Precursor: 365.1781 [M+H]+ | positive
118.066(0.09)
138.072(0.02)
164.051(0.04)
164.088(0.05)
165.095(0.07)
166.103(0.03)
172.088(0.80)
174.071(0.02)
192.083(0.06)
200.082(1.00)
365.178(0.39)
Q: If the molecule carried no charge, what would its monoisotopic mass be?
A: 364.1699
Q: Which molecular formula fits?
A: C21H21FN4O
Q: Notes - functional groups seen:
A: amide, benzene ring, aryl fluoride
Q: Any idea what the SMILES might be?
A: Cc1cc(F)cc2c1N(C(=O)Cc1nnc(-c3ccccc3)n1C)CCC2
Q: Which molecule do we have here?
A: 1-(6-fluoro-8-methyl-1,2,3,4-tetrahydroquinolin-1-yl)-2-(4-methyl-5-phenyl-4H-1,2,4-triazol-3-yl)ethan-1-one
Q: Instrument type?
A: Bruker timsTOF Pro 2
Q: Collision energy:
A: 40 eV
Q: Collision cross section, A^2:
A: 191.0
